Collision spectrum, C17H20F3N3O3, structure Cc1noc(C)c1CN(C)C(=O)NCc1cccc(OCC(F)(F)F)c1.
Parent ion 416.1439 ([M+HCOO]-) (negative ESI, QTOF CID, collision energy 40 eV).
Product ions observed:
Intense, over 30%: 241.0797 | Moderate, 5 to 30%: 135.0249, 164.0504, 184.0594, 221.0729, 261.0849 | Faint, up to 5%: 155.0320
